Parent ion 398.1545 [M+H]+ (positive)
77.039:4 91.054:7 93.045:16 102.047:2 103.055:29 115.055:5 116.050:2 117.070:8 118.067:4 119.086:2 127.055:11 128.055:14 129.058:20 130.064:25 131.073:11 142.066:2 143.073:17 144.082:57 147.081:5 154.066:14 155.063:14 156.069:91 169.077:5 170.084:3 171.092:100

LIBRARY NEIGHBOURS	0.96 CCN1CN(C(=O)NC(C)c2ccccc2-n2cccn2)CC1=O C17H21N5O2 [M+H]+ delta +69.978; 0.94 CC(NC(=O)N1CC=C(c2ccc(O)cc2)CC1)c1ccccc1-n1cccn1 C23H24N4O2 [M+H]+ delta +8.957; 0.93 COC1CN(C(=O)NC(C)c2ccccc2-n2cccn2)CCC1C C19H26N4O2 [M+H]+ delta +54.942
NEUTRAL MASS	397.1460
CANDIDATE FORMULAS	C21H23N3O3S (+3.0 ppm), C13H19F4N7O3 (-3.3 ppm), C12H26F3N3O6S (-5.6 ppm), C12H23N5O10 (+6.9 ppm); 119 CHNOPSFCl formulas within 10 ppm
FORMULA	C21H23N3O3S
PRECURSOR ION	C21H24N3O3S+
DIAGNOSTIC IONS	91.054 = benzyl/tropylium, 77.039 = phenyl
GROUPS	sulfonamide, benzene ring, pyrazole
SMILES	C(Cc1ccc2c(c1)CCO2)S(=O)(=O)NC(C)c1ccccc1-n1cccn1
INSTRUMENT	Bruker timsTOF Pro 2
COLLISION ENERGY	60 eV
CCS	187.4
